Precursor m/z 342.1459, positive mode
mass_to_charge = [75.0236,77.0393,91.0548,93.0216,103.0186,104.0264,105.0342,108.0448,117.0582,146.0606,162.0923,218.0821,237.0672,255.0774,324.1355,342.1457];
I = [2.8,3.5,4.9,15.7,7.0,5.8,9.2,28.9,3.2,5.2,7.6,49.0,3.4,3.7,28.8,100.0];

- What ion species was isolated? [M+H]+
- Formulas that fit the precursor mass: C10H21ClFN7O3 (+2.3 ppm), C18H19N3O4 (+3.1 ppm), C16H21F2N3OS (+3.8 ppm), C13H28ClN3OS2 (+7.0 ppm), C18H22ClF2NO (+8.3 ppm); 54 CHNOPSFCl formulas within 10 ppm
- Chemical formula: C18H19N3O4
- Precursor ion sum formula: C18H20N3O4+
- Diagnostic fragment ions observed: 105.0342 = benzoyl; 77.0393 = phenyl
- Molecular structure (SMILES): COc1cccc(NC(=O)c2ccc(C(=O)N3CCOCC3)cc2)n1
- Instrument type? Bruker timsTOF Pro 2
- CE: stepped 20/40/60 eV
- Collision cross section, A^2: 190.1
